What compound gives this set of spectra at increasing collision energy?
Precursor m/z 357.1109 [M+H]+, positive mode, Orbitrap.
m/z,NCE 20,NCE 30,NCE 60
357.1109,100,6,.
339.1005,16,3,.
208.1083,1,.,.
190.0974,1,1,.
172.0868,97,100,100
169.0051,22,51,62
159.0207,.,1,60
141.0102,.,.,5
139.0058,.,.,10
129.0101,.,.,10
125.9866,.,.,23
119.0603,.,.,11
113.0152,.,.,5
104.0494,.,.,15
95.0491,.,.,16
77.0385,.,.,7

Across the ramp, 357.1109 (C18H18ClN4O2+) is the base peak at the low end and 172.0868 (C10H10N3+) at the high end.
Assign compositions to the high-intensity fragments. 339.1005 C18H16ClN4O+, 172.0868 C10H10N3+, 169.0051 C8H6ClO2+, 129.0101 C6H6ClO+, 125.9866 C6H3ClO+, 104.0494 C7H6N+
Formula: C18H17ClN4O2
Structure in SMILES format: COc1cc(Cl)cc(C(=O)NCCc2nc(-c3ccccc3)n[nH]2)c1
